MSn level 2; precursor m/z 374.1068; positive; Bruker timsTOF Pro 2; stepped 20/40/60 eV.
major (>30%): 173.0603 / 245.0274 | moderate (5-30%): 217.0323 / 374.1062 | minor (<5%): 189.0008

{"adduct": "[M+H]+", "formula": "C19H19NO5S", "fragments": "245.0274 C13H9O3S+, 217.0323 C12H9O2S+, 189.0008 C10H5O2S+", "rdbe": "11", "smiles": "CC1(C(=O)O)CCN(C(=O)c2ccc(-c3ccc4c(c3)OCCO4)s2)C1"}
